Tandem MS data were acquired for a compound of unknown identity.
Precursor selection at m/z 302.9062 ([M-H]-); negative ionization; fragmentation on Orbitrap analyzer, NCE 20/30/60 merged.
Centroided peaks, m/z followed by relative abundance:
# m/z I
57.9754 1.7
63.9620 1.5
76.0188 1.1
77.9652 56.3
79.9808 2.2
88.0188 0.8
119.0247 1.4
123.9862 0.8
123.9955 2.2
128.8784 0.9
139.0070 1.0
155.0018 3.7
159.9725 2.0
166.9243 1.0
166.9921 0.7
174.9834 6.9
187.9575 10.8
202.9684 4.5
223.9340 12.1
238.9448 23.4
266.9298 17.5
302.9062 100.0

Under [M-H]-, neutral M equals 302.9062 + 1.0073 = 303.9135 Da.
Candidates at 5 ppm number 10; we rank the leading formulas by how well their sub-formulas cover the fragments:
C6H6Cl2N2O4S2 -3.7 ppm, 99%
C6H3Cl2FN2O5S +3.6 ppm, 49%
C7H7Cl2O5PS +1.9 ppm, 1%
Looks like C6H6Cl2N2O4S2 is the answer: fragments fit, -3.7 ppm, RDBE 4.
Candidate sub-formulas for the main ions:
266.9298 C6H4ClN2O4S2-, loss of hydrogen chloride (ClH)
223.9340 C6H4Cl2NO2S-, loss of HNO2S
187.9575 C6H3ClNO2S-, loss of ClH2NO2S
77.9652 NO2S-, loss of C6H5Cl2NO2S
Identified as dichlorphenamide (C6H6Cl2N2O4S2); SMILES: NS(=O)(=O)c1cc(Cl)c(Cl)c(S(N)(=O)=O)c1
